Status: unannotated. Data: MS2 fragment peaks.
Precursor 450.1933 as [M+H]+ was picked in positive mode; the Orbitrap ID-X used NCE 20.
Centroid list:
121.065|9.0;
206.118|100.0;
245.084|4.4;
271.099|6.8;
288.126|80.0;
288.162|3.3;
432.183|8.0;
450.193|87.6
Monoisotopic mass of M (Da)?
449.1863
Formula, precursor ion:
C24H25FN5O3+
Formula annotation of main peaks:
432.183 C24H23FN5O2+; 288.126 C14H15FN5O+; 271.099 C14H12FN4O+; 245.084 C12H10FN4O+; 206.118 C12H16NO2+; 121.065 C8H9O+
Identify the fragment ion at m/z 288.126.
C14H15FN5O+
What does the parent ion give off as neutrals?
H2O (water) to 432.183
Which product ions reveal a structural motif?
121.065 = methoxybenzyl
Molecular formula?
C24H24FN5O3
How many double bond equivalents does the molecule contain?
15
Detected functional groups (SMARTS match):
amide, methoxy, benzene ring, pyrazole, pyrimidine, aryl fluoride
Propose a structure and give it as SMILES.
COc1ccc(CCC(=O)NCCn2ncc3c(=O)n(Cc4ccccc4F)cnc32)cc1
